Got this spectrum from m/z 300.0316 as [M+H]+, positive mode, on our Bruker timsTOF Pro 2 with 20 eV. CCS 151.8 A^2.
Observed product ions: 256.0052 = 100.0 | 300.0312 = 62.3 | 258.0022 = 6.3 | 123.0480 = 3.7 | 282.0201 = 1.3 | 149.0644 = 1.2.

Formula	C10H9F4NO3S
Smiles	O=S(=O)(c1cc(F)ccc1N1CC(O)C1)C(F)(F)F
